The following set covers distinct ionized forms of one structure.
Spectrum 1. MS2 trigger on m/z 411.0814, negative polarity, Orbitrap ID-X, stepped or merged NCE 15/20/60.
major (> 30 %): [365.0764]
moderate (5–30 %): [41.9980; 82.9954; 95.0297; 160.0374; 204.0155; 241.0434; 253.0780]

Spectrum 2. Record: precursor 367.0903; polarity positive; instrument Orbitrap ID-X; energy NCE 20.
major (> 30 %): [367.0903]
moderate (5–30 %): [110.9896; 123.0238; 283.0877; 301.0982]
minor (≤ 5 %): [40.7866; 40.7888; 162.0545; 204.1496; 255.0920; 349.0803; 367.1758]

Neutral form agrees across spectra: 366.0832 from 411.0814 as [M+HCOO]-; 366.0830 from 367.0903 as [M+H]+.
Which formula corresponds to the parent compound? C20H15FN2O2S. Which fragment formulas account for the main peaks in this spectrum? from the [M+HCOO]- precursor, 365.0764 C20H14FN2O2S-; 241.0434 C13H9N2OS-; 95.0297 C6H4F-; 82.9954 C4H3S-; 41.9980 CNO-. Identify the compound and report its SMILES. O=C(Nc1ccc2c(c1)N(C(=O)c1cccs1)CC2)c1ccc(F)cc1.
